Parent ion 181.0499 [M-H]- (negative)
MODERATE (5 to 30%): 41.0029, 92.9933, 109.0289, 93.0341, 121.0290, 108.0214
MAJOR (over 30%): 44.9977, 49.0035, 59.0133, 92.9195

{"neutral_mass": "182.0579", "formula": "C9H10O4", "instrument": "Orbitrap ID-X", "collision_energy": "60% (normalized)"}
